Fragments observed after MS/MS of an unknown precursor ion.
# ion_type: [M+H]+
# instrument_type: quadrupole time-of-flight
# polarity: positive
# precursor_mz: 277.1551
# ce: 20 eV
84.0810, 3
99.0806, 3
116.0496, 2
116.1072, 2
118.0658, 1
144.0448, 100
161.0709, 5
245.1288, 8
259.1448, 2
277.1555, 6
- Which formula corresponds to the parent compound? C15H20N2O3
- What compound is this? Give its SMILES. COCC(C)(CCO)NC(=O)c1ccc2[nH]ccc2c1
